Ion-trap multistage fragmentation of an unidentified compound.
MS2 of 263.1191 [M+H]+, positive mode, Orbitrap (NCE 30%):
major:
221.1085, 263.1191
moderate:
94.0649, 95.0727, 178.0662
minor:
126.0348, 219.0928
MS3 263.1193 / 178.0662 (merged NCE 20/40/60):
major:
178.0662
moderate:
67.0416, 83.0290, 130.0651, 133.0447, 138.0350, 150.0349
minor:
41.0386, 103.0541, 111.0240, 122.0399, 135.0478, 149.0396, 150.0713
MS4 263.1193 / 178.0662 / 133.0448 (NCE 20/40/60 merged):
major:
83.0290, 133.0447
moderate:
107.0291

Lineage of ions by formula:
C14H16FN2O2+, minus C4H7NO gives C10H9FNO+, minus CH3NO gives C9H6F+
formula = C14H15FN2O2
smiles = CC(=O)N1CCC(c2noc3ccc(F)cc23)CC1
